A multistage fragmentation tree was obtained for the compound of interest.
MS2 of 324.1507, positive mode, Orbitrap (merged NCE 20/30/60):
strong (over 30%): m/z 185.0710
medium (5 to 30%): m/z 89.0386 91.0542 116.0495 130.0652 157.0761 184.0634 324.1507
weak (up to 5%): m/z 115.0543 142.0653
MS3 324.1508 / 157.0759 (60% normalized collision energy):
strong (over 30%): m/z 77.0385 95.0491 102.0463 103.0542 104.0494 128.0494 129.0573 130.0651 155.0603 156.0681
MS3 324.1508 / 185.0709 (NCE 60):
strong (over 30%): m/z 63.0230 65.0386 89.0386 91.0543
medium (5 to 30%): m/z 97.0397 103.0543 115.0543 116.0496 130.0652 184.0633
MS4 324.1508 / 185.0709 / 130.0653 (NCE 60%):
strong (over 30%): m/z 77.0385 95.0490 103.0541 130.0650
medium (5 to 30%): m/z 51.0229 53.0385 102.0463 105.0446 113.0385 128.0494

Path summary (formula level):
C19H19FN3O+, minus C9H10FNO gives C10H9N2+
C19H19FN3O+, minus C8H10FN gives C11H9N2O+, minus C2HNO gives C9H8N+
1. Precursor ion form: [M+H]+
2. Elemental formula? C19H18FN3O
3. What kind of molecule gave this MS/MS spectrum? Organooxygen compounds / Ethers
4. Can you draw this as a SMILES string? Fc1ccccc1CCNCc1cccc(Oc2ncccn2)c1
